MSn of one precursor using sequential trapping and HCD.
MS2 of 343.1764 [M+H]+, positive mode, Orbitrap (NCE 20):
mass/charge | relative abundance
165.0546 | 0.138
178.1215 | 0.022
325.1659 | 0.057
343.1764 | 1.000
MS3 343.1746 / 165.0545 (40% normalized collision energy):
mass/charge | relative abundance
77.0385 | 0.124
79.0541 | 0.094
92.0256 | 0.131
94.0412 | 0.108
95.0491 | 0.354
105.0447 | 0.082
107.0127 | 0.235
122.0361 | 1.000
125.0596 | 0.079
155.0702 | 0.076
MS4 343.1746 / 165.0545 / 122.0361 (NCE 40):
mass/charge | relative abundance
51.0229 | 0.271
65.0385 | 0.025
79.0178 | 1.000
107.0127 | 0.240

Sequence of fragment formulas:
C18H23N4O3+, minus C9H14N4 gives C9H9O3+, minus C2H3O gives C7H6O2+
{"formula": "C18H22N4O3", "smiles": "COc1cc(OC)cc(C(=O)NCc2ccnc(N3CCCC3)n2)c1"}
